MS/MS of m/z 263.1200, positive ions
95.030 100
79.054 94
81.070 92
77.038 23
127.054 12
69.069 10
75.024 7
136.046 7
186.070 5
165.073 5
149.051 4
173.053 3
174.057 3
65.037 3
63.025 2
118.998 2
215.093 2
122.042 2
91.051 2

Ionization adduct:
[M+H]+
Formula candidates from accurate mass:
C6H17ClF2N6O (+2.6 ppm), C14H15FN2O2 (+3.7 ppm), C14H18N2OS (-4.8 ppm), C9H16ClFN6 (+7.0 ppm), C9H15F5N2O (+8.7 ppm); 17 CHNOPSFCl formulas within 10 ppm
Chemical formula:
C14H15FN2O2
Neutral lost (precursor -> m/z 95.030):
C8H12N2O2
Telltale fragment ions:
77.038 = phenyl
Groups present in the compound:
benzene ring, aryl fluoride
Inferred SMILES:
CC1(c2nc(-c3cccc(F)c3)no2)CCOCC1
Instrument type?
Bruker timsTOF Pro 2
Which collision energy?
60 eV
CCS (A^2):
156.4
